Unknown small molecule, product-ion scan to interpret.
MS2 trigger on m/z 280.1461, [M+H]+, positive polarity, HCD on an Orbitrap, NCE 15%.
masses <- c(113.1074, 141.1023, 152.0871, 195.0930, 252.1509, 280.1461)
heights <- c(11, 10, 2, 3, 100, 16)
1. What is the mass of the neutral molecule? 279.1383
2. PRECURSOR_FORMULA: C14H19FN3O2+
3. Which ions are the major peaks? 252.1509 C13H19FN3O+; 141.1023 C7H13N2O+; 113.1074 C6H13N2+
4. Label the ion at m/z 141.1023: C7H13N2O+
5. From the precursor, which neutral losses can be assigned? CO (carbon monoxide) to 252.1509
6. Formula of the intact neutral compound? C14H18FN3O2
7. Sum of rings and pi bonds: 7
8. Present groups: amide; lactam; tertiary amine; benzene ring; piperazine; aryl fluoride
9. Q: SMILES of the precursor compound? CCC1C(=O)NCCN1CC(=O)Nc1cccc(F)c1
